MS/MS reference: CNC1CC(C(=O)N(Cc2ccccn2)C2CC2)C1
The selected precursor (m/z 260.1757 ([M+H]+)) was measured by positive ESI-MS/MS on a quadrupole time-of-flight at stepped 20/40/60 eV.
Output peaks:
pic 84.081 intensité 22 <C5H10N+> / pic 92.050 intensité 25 <C6H6N+> / pic 93.057 intensité 16 <C6H7N+> / pic 112.076 intensité 24 <C6H10NO+> / pic 117.058 intensité 5 <C8H7N+> / pic 132.082 intensité 5 <C9H10N+> / pic 149.108 intensité 100 <C9H13N2+> / pic 260.176 intensité 15 <C15H22N3O+>
Ion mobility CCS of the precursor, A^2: 160.6
